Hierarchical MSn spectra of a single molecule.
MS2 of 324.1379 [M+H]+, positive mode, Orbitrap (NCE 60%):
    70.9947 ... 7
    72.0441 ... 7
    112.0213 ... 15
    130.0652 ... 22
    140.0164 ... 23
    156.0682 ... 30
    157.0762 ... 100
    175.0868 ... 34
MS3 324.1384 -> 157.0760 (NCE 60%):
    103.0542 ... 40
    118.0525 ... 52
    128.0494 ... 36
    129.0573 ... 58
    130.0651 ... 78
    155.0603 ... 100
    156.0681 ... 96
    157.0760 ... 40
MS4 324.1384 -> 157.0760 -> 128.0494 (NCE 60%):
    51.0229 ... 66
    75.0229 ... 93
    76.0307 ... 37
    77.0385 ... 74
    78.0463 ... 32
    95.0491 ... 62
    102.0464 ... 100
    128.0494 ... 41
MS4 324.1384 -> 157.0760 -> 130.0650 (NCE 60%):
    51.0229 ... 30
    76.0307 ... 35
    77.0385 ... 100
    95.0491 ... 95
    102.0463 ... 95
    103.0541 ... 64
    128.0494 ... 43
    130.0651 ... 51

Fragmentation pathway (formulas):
C15H22N3O3S+ -(C5H13NO3S)-> C10H9N2+ -(CH3N)-> C9H6N+
C15H22N3O3S+ -(C5H13NO3S)-> C10H9N2+ -(CHN)-> C9H8N+
- Molecular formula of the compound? C15H21N3O3S
- Output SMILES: CS(=O)(=O)C1CCN(C(=O)c2cccnc2N2CCCC2)C1
